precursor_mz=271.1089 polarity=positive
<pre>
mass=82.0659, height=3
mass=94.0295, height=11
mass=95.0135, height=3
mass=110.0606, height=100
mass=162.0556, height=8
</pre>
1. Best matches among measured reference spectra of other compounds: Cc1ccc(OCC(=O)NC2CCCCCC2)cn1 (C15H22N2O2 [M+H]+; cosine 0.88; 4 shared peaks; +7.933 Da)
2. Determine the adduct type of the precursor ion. [M+H]+
3. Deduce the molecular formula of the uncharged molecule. C15H14N2O3
4. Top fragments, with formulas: 162.0556 C9H8NO2+, 110.0606 C6H8NO+, 95.0135 C5H3O2+, 94.0295 C5H4NO+, 82.0659 C5H8N+
5. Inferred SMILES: Cc1ccc(OCc2nc(-c3ccco3)oc2C)cn1
6. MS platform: Bruker timsTOF Pro 2
7. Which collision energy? 40 eV
